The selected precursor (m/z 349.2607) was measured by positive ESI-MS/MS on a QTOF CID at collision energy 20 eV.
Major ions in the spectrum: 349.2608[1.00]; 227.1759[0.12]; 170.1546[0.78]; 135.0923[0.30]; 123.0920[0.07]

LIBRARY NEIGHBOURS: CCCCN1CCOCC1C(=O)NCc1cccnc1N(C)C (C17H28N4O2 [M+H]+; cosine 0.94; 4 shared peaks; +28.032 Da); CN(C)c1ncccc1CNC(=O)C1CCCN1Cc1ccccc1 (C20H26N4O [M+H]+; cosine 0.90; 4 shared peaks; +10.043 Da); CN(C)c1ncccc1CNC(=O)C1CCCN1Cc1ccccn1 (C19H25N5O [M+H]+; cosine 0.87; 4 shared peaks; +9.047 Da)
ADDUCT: [M+H]+
NEUTRAL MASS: 348.2525
FORMULA: C19H32N4O2
GROUPS: amide, tertiary amine, pyridine, morpholine
SMILES: CC1CN(C(C(=O)NCc2cccnc2N(C)C)C(C)C)CC(C)O1
